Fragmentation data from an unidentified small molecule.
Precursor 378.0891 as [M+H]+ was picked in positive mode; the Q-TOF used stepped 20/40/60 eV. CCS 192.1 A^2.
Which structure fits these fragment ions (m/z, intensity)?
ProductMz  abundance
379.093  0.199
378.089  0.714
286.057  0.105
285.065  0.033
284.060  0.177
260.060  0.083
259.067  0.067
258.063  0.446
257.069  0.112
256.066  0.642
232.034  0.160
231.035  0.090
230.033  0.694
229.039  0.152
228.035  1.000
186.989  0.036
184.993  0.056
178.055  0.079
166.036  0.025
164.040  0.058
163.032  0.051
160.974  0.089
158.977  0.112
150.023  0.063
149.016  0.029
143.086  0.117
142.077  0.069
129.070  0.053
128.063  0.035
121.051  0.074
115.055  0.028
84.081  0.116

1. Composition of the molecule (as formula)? C17H17Cl2N5O
2. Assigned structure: CC(C(=O)N1CCC(c2c(Cl)cccc2Cl)CC1)n1cnc(C#N)n1
